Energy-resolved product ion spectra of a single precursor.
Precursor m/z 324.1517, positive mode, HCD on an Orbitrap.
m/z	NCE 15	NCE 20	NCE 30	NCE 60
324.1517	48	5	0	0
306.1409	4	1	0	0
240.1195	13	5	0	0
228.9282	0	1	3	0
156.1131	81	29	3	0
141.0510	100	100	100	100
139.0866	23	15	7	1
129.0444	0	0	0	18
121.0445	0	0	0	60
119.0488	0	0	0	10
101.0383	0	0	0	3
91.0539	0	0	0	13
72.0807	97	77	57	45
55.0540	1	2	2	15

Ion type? [M+H]+. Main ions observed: 240.1195 C13H16F2NO+, 156.1131 C7H14N3O+, 141.0510 C8H7F2+, 139.0866 C7H11N2O+, 121.0445 C8H6F+, 91.0539 C7H7+, 72.0807 C4H10N+, 55.0540 C4H7+. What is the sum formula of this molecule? C16H19F2N3O2. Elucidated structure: Fc1cccc(F)c1C(C)C(=O)NC(c1nc(C)no1)C(C)C.
